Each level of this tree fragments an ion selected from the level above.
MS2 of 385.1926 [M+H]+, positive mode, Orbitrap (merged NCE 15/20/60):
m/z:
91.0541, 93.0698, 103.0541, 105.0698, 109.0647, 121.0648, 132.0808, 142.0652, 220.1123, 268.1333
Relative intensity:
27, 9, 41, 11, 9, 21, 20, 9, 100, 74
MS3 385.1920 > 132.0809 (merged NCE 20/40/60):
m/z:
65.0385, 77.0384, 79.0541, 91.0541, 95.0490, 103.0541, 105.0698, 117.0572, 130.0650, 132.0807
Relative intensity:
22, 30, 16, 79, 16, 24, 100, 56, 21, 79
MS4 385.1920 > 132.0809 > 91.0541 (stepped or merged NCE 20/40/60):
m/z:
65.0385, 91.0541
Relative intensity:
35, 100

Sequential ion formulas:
C25H25N2O2+ -(C16H15NO2)-> C9H10N+ -(C2H3N)-> C7H7+
1. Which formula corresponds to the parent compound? C25H24N2O2
2. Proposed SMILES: c1ccccc1C(CNC(=O)COc1ccccc1C)c1c[nH]c2ccccc12
3. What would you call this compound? N-[2-(1H-indol-3-yl)-2-phenylethyl]-2-(2-methylphenoxy)acetamide
